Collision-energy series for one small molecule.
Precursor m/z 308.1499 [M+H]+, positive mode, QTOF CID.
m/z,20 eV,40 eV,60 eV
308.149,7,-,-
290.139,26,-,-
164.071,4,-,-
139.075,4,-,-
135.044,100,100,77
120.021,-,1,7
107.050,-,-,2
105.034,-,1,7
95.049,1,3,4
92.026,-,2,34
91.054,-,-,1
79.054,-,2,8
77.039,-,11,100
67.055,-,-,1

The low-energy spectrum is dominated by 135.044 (C8H7O2+), the high-energy spectrum by 77.039 (C6H5+).
FRAGMENTS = 290.139 C16H20NO4+, 135.044 C8H7O2+, 92.026 C6H4O+, 77.039 C6H5+
FORMULA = C16H21NO5
SMILES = COc1ccccc1C(=O)NCC(C(=O)O)C1CCOCC1
